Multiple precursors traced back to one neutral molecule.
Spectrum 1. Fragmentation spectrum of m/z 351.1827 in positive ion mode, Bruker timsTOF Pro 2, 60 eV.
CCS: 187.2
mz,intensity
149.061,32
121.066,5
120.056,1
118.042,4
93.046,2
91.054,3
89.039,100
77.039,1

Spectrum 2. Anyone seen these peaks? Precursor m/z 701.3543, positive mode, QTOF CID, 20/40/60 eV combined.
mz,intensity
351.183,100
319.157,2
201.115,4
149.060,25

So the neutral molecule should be 350.1754 from 351.1827 as [M+H]+; 350.1735 from 701.3543 as [2M+H]+.
Question: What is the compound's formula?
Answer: C20H22N4O2
Question: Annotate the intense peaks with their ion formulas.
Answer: from the [2M+H]+ precursor, 351.183 C20H23N4O2+; 201.115 C11H13N4+; 149.060 C9H9O2+
Question: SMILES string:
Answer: c12ccccn1c(C1CCN(C(=O)c3ccc(COC)cc3)CC1)nn2
Question: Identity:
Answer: 1-[4-(methoxymethyl)benzoyl]-4-{[1,2,4]triazolo[4,3-a]pyridin-3-yl}piperidine
